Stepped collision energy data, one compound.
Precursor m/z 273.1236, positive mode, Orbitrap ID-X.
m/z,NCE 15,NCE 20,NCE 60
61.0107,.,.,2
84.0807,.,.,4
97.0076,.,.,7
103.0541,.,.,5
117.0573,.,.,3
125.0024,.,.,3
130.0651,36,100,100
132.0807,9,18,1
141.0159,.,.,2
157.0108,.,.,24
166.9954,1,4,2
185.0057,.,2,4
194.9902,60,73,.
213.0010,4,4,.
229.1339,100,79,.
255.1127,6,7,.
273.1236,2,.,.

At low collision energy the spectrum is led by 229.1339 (C14H17N2O+); at high energy, 130.0651 (C9H8N+) takes over.
What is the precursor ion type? [M+H]+
Which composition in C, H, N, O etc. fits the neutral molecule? C15H16N2O3
Give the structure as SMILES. O=C(O)c1cn(CC(=O)N2CCCC2)c2ccccc12
